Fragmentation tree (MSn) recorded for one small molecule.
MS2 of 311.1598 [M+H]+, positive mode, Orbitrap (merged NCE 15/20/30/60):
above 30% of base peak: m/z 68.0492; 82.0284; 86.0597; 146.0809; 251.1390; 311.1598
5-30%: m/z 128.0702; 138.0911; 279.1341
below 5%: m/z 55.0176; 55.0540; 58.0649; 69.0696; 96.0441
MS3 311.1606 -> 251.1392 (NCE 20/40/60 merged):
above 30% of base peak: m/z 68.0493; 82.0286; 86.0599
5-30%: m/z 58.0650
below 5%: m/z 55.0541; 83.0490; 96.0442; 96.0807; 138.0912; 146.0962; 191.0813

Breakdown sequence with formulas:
C15H23N2O5+ -(C2H4O2)-> C13H19N2O3+
Q: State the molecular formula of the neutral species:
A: C15H22N2O5
Q: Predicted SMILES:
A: COC(=O)C1CC(O)CN1C(=O)C(c1cc(C)no1)C(C)C
